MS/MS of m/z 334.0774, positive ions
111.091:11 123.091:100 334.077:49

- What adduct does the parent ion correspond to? [M+H]+
- What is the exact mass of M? 333.0703
- Which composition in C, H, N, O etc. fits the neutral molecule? C16H16ClN3OS
- Proposed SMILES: Cc1nn(C)c(C)c1CNC(=O)c1sc2ccccc2c1Cl
- MS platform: Orbitrap ID-X
- CE: NCE 20%
